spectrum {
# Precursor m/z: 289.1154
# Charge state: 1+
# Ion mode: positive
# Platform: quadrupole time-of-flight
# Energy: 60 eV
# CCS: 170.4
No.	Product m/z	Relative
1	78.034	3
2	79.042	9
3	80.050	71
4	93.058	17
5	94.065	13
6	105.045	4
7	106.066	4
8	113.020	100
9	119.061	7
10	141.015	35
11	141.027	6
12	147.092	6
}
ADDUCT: [M+H]+
NEUTRAL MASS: 288.1074
FORMULA: C16H14F2N2O
SMILES: O=C(c1cc(F)cc(F)c1)N1CCCC1c1ccncc1
NAME: 4-[1-(3,5-difluorobenzoyl)pyrrolidin-2-yl]pyridine
